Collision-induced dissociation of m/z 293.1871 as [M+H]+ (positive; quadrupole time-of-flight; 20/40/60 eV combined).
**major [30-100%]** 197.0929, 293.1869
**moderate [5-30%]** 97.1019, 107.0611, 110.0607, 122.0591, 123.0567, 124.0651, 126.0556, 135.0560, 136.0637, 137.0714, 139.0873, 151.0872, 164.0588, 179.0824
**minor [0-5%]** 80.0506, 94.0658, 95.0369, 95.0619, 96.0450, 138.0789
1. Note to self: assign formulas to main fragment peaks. 197.0929 C9H13N2O3+; 179.0824 C9H11N2O2+; 164.0588 C8H8N2O2+; 139.0873 C7H11N2O+; 124.0651 C6H8N2O+
2. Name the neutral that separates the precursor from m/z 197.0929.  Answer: C7H12
3. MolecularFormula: C16H24N2O3
4. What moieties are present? amide, methoxy, pyridine
5. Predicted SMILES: COc1ccc(N(C)C(=O)COC2CCC(C)CC2)cn1
6. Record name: N-(6-methoxypyridin-3-yl)-N-methyl-2-[(4-methylcyclohexyl)oxy]acetamide
